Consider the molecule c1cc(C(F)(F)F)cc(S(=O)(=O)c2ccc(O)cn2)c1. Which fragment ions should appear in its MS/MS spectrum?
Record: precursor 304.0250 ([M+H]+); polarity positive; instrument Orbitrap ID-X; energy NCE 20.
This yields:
strong (>30%): 304.0249
medium (5-30%): 112.0387
weak (<5%): 119.0484 284.0191
